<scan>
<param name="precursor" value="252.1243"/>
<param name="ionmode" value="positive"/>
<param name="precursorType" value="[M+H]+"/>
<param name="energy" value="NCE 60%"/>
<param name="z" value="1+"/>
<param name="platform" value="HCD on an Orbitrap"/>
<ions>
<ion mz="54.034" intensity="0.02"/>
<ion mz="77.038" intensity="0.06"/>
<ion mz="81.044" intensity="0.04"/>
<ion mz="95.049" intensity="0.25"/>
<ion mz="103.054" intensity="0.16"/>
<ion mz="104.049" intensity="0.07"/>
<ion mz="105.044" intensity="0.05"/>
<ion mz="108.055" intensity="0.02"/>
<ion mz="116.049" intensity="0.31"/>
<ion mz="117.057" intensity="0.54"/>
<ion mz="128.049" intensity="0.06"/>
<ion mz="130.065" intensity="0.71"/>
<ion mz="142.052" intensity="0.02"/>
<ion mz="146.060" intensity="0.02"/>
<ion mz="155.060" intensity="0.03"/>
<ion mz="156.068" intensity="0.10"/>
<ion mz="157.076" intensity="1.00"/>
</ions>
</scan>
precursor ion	C14H14N5+
diagnostic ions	77.038 = phenyl
formula	C14H13N5
smiles	c1ccc(-n2ccc(CNc3cnccn3)n2)cc1
name	N-[(1-phenyl-1H-pyrazol-3-yl)methyl]pyrazin-2-amine
